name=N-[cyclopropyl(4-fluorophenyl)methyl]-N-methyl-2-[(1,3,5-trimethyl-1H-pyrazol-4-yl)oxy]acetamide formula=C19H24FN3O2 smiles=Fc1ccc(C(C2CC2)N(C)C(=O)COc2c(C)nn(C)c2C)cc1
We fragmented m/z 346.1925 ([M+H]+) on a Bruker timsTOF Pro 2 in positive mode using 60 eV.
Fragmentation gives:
(109.045,100)(C7H6F+) (128.062,8) (129.070,9)(C10H9+) (133.045,9)(C9H6F+) (134.053,17)(C9H7F+) (139.087,6)(C7H11N2O+) (147.061,6)(C10H8F+) (149.077,11)(C10H10F+)
